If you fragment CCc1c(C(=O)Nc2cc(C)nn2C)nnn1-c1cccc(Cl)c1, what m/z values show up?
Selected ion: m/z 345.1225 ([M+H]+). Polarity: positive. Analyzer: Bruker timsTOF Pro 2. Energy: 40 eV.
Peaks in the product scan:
M (5-30%): 97.064, 111.000 [C6H4Cl+], 112.087 [C5H10N3+], 130.066, 143.073, 164.026, 178.039 [C11H4N3+], 193.054, 206.037, 259.074, 260.080, 261.078. S (>30%): 110.072 [C5H8N3+], 138.067 [C6H8N3O+], 166.042.
